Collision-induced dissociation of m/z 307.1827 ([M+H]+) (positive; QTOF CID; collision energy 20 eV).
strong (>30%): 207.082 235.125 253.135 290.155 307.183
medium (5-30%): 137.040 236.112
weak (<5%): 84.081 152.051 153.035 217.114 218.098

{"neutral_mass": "306.1744", "precursor_ion": "C17H24FN2O2+", "fragments": "290.155 C17H21FNO2+; 253.135 C13H18FN2O2+; 235.125 C13H16FN2O+; 207.082 C12H12FO2+; 137.040 C8H6FO+", "neutral_losses": "H3N (ammonia) to 290.155", "formula": "C17H23FN2O2", "rdbe": "7", "groups": "amide; primary amine; benzene ring; piperidine; aryl fluoride", "smiles": "NC1CCCN(C(=O)c2ccc(F)c(COCC3CC3)c2)C1"}
